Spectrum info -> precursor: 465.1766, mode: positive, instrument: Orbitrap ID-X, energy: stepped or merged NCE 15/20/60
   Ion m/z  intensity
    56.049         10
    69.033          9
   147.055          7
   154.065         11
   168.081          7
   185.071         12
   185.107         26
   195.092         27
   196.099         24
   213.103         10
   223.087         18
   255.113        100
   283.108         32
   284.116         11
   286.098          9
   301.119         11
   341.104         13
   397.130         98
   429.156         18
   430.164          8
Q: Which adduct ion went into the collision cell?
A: [M+H]+
Q: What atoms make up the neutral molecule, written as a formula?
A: C24H24N4O6
Q: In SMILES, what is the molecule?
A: COC(=O)C(CC1(O)c2ccccc2N2C(=O)C(C)(C)N(O)C21)n1cnc2ccccc2c1=O
Q: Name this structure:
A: Tryptoquivaline R
